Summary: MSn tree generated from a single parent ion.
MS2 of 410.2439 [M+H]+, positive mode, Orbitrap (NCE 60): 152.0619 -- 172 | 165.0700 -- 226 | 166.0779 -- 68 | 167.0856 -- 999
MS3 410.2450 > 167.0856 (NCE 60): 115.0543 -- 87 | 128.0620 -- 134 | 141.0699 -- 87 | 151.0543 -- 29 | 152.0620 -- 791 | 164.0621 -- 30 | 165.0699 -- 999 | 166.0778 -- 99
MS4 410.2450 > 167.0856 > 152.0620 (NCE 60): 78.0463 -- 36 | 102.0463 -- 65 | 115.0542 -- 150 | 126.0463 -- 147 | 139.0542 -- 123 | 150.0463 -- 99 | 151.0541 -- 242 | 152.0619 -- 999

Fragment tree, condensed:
C24H32N3O3+ -(C11H21N3O3)-> C13H11+ -(CH3)-> C12H8+
1. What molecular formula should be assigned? C24H31N3O3
2. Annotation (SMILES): CCC(C)C(NC(=O)N1CCN(C(c2ccccc2)c2ccccc2)CC1)C(=O)O
3. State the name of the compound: rac-(2S,3R)-2-[(4-benzhydrylpiperazine-1-carbonyl)amino]-3-methyl-pentanoic acid
